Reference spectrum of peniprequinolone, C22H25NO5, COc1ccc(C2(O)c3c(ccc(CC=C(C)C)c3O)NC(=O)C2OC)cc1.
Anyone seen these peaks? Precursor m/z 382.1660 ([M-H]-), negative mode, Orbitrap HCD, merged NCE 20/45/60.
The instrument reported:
# Intense (over 30%)
310.143 382.165
# Moderate (5 to 30%)
93.034 151.039 294.112 308.127
# Faint (up to 5%)
202.087 239.057 242.082 243.089 252.065 254.081 255.088 293.104 317.104 332.127
